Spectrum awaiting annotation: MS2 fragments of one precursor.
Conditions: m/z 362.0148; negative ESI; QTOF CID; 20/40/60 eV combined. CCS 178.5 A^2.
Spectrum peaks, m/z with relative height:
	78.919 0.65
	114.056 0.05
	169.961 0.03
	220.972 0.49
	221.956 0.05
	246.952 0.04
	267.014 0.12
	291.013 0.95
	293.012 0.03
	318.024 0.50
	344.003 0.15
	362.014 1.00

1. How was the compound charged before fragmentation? [M-H]-
2. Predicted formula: C15H14BrN3O3
3. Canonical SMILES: O=C(O)C1CCCN1C(=O)c1cnn(-c2cccc(Br)c2)c1
